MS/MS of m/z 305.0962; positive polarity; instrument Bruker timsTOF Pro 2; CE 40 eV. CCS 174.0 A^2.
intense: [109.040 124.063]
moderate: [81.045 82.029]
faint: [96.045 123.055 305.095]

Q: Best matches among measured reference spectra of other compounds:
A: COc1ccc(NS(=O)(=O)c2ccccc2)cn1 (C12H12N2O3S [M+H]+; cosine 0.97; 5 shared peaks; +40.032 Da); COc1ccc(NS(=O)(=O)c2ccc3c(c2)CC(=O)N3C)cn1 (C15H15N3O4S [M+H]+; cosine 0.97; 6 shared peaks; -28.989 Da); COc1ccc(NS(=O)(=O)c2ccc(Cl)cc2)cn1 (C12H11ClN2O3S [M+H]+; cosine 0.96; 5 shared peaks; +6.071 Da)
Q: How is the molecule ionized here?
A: [M+H]+
Q: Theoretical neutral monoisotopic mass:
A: 304.0882
Q: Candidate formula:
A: C15H16N2O3S
Q: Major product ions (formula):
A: 124.063 C6H8N2O+, 109.040 C5H5N2O+, 81.045 C4H5N2+
Q: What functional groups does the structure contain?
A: methoxy, sulfonamide, benzene ring, pyridine
Q: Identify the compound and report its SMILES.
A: COc1ccc(NS(=O)(=O)c2ccc3c(c2)CCC3)cn1
